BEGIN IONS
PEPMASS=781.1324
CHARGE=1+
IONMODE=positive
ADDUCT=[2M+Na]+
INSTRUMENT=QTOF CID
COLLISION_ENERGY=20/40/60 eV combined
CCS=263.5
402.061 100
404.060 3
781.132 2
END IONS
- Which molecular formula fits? C18H18FNO3S2
- Give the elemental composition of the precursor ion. C36H36F2N2NaO6S4+
